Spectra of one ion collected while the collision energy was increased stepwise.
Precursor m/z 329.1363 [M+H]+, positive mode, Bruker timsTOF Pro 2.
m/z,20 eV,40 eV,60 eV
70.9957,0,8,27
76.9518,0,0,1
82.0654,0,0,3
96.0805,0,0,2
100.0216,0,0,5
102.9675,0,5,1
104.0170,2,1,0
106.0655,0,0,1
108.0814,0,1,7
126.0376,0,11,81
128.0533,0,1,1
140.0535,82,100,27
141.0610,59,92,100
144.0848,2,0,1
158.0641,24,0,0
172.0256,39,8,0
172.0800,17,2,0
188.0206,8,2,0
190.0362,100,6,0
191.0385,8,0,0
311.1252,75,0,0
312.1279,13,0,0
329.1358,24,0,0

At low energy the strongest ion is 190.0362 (C7H12NOS2+), but at high energy 141.0610 (C7H11NS+) outgrows it.
fragments	311.1252 C15H23N2OS2+, 190.0362 C7H12NOS2+, 172.0800 C8H14NOS+, 172.0256 C7H10NS2+, 158.0641 C7H12NOS+, 141.0610 C7H11NS+, 140.0535 C7H10NS+, 126.0376 C6H8NS+
formula	C15H24N2O2S2
smiles	CC(C)c1nc(CS(=O)C(C)C(=O)NC2CCCC2)cs1
